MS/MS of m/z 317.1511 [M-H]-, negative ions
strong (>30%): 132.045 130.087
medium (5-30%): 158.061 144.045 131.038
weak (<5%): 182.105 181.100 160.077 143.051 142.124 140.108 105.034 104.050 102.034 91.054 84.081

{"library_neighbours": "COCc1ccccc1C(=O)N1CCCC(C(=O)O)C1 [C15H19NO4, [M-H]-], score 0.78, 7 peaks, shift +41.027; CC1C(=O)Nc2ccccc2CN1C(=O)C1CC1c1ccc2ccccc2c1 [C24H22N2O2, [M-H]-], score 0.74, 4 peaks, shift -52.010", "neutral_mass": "318.1580", "formula": "C17H22N2O4", "rdbe": "8", "groups": "carboxylic acid, amide, lactam, benzene ring", "name": "(2S)-4-methyl-2-[(2S)-2-(1-oxo-2,3-dihydro-1H-isoindol-2-yl)propanamido]pentanoic acid", "smiles": "CC(C)CC(NC(=O)C(C)N1Cc2ccccc2C1=O)C(=O)O", "instrument": "Bruker timsTOF Pro 2", "collision_energy": "40 eV", "ccs": "183.5"}
